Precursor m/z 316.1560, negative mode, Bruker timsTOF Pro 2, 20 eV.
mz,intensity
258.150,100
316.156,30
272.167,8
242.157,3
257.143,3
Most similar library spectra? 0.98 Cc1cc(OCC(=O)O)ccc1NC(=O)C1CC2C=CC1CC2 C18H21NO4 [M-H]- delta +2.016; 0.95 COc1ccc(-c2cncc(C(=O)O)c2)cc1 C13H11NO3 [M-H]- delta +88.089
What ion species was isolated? [M-H]-
Q: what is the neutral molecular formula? C18H23NO4
What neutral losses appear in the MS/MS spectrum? CO2 (carbon dioxide) to 272.167
DBE: 8
Which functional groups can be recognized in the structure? carboxylic acid; amide; benzene ring
What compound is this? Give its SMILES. CC1=CCC(C)(C(=O)Nc2ccc(OCC(=O)O)cc2C)CC1
